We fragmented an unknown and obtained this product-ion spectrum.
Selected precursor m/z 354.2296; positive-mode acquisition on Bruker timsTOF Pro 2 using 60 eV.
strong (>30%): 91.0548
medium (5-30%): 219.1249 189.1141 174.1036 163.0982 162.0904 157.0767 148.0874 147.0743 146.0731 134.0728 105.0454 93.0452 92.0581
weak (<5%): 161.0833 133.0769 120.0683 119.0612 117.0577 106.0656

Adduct [M+H]+ -> M = 354.2296 - 1.0073 = 353.2223 Da
Accurate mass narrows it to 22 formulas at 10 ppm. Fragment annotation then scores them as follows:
C17H28FN5O2 -1.1 ppm, 94%
C20H27N5O +2.2 ppm, 95%
C18H32N3O2P -2.5 ppm, 80%
C17H31N5OS -7.4 ppm, 91%
Rather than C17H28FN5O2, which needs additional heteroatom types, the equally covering C20H27N5O is selected (+2.2 ppm, RDBE 10).
Annotated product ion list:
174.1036 C10H12N3+, loss of C10H16N2O
163.0982 C8H11N4+, loss of C12H17NO
157.0767 C10H9N2+, loss of C10H19N3O
146.0731 C8H8N3+, loss of C12H20N2O
134.0728 C7H8N3+, loss of C13H20N2O
105.0454 C6H5N2+, loss of C14H23N3O
91.0548 C7H7+, loss of C13H21N5O; benzyl/tropylium
With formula C20H27N5O, the structure that explains the spectrum is Cc1nc(C(=O)N(C)C)nc(N2CCC(NCc3ccccc3)C2)c1C.
